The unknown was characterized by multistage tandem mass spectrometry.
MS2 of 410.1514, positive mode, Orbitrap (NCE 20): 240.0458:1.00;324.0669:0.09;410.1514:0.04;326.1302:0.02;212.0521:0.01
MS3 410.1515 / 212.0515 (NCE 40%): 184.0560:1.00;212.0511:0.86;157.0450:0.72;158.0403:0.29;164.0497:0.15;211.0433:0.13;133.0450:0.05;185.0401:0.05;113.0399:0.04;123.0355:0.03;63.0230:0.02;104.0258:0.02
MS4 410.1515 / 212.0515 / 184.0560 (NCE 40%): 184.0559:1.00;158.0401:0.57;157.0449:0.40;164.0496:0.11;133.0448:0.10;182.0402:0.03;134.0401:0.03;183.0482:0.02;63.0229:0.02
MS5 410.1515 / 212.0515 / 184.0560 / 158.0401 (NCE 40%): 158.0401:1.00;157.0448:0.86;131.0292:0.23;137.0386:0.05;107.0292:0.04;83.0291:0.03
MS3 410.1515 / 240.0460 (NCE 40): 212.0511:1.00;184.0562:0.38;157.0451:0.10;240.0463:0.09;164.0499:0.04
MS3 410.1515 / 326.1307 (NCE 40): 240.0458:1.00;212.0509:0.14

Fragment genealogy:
C22H21FN3O4+, minus C9H14N2O3 gives C13H7FNO+, minus CO gives C12H7FN+, minus C2H2 gives C10H5FN+
C22H21FN3O4+, minus C8H14N2O2 gives C14H7FNO2+
C22H21FN3O4+, minus C4H4O2 gives C18H17FN3O2+
Adduct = [M+H]+
Formula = C22H20FN3O4
Smiles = O=C(c1ccc(-c2nc3ccc(F)cc3o2)cc1)N1CCN(C(=O)C2(O)CC2)CC1
